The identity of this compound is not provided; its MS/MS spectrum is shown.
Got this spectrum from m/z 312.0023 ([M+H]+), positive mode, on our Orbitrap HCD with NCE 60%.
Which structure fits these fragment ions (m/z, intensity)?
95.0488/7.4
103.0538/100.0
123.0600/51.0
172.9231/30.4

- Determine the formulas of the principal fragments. 172.9231 C5H2BrO2+; 123.0600 C8H8F+; 103.0538 C8H7+
- Predicted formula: C13H11BrFNO2
- What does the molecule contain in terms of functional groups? amide; benzene ring; furan; aryl fluoride; aryl bromide
- Propose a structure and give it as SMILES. C(Cc1ccc(F)cc1)NC(=O)c1ccc(Br)o1
- Give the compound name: 5-bromo-N-[2-(4-fluorophenyl)ethyl]-2-furamide
